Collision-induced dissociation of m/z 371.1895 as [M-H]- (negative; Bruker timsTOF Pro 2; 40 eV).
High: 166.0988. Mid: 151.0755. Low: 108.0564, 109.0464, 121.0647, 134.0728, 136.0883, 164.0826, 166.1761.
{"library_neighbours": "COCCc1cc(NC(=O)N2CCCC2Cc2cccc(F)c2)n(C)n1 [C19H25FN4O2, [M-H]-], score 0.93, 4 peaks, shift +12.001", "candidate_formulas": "C20H25FN4O2 (+1.7 ppm), C20H28N4OS (-4.3 ppm), C18H33N2O2PS (-8.8 ppm); 63 CHNOPSFCl formulas within 10 ppm", "formula": "C20H25FN4O2", "fragments": "166.0988 C8H12N3O-; 136.0883 C7H10N3-", "smiles": "c1(NC(=O)N2CCCC2Cc2cccc(F)c2)cc(C2CCCO2)nn1C"}
